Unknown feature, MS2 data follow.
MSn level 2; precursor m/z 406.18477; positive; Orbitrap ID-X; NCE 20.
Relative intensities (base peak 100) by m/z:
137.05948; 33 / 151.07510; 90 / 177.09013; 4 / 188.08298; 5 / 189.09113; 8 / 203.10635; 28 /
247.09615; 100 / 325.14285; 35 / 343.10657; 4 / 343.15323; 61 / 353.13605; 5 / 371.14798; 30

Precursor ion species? [M+NH4]+
Top-ranked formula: C21H24O7
Identify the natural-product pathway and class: Shikimates and Phenylpropanoids; Lignans; Dibenzylbutyrolactone lignans
Identity: Trachelogenin
Structure, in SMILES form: COc1cc(CC2(O)C(=O)OCC2Cc2ccc(OC)c(OC)c2)ccc1O
